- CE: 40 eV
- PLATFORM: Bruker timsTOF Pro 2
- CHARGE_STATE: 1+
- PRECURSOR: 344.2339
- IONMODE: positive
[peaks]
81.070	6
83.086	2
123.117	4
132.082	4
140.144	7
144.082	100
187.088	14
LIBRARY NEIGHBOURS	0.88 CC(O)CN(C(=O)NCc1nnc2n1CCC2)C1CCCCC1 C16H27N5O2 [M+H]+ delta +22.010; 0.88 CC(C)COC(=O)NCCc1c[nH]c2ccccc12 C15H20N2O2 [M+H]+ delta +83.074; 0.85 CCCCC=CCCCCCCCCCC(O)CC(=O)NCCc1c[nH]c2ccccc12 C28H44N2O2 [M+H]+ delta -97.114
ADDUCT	[M+H]+
FORMULA	C20H29N3O2
PRECURSOR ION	C20H30N3O2+
FRAGMENTS	187.088 C11H11N2O+, 144.082 C10H10N+, 140.144 C9H18N+, 132.082 C9H10N+, 81.070 C6H9+
SMILES	CC(O)(CNC(=O)NCCc1c[nH]c2ccccc12)C1CCCCC1
